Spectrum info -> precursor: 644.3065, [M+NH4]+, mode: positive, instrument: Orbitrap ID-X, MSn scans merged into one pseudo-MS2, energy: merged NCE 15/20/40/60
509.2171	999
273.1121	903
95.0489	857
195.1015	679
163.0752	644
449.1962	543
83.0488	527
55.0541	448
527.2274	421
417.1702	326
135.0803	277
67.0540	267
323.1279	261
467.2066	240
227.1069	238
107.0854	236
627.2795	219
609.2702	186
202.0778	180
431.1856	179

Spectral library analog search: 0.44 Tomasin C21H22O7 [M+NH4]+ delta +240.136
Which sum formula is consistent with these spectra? C34H42O11
Compound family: Triterpenoids
Output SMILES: CC=C(C)C(=O)OC1C2(O)CC3=C4CC(=O)OC(c5ccoc5)C4(C)CCC3C(C)(C2=O)C(C(OC(C)=O)C(=O)OC)C1(C)C
